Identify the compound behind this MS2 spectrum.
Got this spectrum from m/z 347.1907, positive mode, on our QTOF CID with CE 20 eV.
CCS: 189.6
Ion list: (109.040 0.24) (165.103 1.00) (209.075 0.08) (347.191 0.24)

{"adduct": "[M+H]+", "precursor_ion": "C18H27N4OS+", "formula": "C18H26N4OS", "groups": "amide; piperidine; pyrazole; thiazole", "smiles": "Cc1cnc(C2CCN(C(=O)c3cn(C(C)(C)C)nc3C)CC2)s1"}
